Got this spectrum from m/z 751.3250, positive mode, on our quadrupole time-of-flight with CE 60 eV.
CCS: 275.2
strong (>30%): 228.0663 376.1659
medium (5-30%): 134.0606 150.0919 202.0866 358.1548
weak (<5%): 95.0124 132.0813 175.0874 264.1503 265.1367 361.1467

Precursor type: [2M+H]+. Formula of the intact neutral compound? C22H21N3O3. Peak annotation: 376.1659 C22H22N3O3+; 358.1548 C22H20N3O2+; 264.1503 C17H18N3+; 228.0663 C13H10NO3+; 202.0866 C12H12NO2+; 134.0606 C8H8NO+; 132.0813 C9H10N+. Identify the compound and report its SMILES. Cc1ccc(C(=O)Nc2cccc3c2CCN3C)cc1NC(=O)c1ccco1.
